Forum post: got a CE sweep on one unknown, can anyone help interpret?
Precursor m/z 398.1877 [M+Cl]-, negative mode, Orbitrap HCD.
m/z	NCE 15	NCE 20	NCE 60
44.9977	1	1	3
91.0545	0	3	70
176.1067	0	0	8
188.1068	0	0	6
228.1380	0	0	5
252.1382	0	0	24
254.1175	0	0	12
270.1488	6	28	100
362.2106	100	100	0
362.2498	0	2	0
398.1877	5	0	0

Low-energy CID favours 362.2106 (C24H28NO2-), whereas high-energy CID favours 270.1488 (C17H20NO2-).
- Main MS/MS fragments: 362.2106 C24H28NO2-, 270.1488 C17H20NO2-, 254.1175 C16H16NO2-, 252.1382 C17H18NO-, 91.0545 C7H7-
- Formula: C24H29NO2
- Give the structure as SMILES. CC1(C)CC(=O)C2=C(C1)NC1=C(C(=O)CC(C)(C)C1)C2Cc1ccccc1
- Which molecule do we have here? 9-Benzyl-3,3,6,6-tetramethyl-3,4,6,7,9,10-hexahydro-1,8(2H,5H)-acridinedione
